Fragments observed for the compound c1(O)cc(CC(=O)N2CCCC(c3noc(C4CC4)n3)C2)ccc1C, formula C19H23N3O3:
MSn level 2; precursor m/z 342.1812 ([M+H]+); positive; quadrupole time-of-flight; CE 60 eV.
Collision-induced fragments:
**DOMINANT (30-100%)** 77.039 [C6H5+], 121.065 [C8H9O+], 126.103 [C6H12N3+]
**INTERMEDIATE (5-30%)** 69.034 [C4H5O+], 84.081 [C5H10N+], 91.054 [C7H7+], 93.070 [C7H9+], 103.054 [C8H7+], 109.076 [C6H9N2+], 194.129 [C10H16N3O+]
**MINOR (0-5%)** 97.076 [C5H9N2+], 165.102 [C9H13N2O+]
CCS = 176.0
